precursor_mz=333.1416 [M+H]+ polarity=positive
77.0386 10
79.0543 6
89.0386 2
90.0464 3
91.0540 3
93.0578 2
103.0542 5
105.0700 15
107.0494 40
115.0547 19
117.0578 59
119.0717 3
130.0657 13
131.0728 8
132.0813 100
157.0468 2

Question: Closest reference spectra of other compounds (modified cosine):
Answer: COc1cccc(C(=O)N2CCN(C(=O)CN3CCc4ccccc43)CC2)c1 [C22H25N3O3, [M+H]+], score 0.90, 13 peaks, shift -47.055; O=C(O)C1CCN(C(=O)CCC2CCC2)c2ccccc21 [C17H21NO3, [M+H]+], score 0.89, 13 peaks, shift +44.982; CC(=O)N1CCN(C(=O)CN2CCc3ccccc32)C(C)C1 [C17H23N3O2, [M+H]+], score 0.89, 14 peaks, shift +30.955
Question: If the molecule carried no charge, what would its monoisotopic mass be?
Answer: 332.1336
Question: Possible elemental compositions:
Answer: C9H20F3N6O2P (+1.7 ppm), C18H18F2N2O2 (+2.1 ppm), C11H25ClN2O7 (-2.1 ppm), C10H25FN4O3S2 (-2.7 ppm); 59 CHNOPSFCl formulas within 10 ppm
Question: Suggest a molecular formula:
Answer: C18H18F2N2O2
Question: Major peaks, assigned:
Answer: 132.0813 C9H10N+, 131.0728 C9H9N+, 130.0657 C9H8N+, 117.0578 C8H7N+, 115.0547 C9H7+, 107.0494 C7H7O+, 105.0700 C8H9+, 77.0386 C6H5+
Question: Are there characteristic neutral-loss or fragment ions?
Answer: 107.0494 = hydroxybenzyl; 91.0540 = benzyl/tropylium; 77.0386 = phenyl
Question: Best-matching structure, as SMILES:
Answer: N(Cc1ccc(OC(F)F)cc1)C(=O)CN1CCc2ccccc21
Question: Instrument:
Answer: Bruker timsTOF Pro 2
Question: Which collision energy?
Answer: 60 eV
Question: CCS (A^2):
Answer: 180.9
